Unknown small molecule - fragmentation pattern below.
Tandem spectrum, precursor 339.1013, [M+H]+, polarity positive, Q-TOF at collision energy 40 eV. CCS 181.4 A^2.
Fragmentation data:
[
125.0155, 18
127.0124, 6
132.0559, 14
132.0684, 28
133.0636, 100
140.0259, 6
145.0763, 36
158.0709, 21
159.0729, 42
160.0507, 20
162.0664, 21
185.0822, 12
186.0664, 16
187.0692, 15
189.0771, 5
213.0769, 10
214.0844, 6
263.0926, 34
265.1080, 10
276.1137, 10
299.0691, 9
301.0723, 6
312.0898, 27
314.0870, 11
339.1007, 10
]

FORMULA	C18H15ClN4O
GROUPS	amide; benzene ring; pyridine; imidazole; aryl chloride; alkyne
SMILES	C#CCN(Cc1ccccc1Cl)C(=O)c1cnc2c(c1)ncn2C
NAME	N-[(2-chlorophenyl)methyl]-3-methyl-N-(prop-2-yn-1-yl)-3H-imidazo[4,5-b]pyridine-6-carboxamide
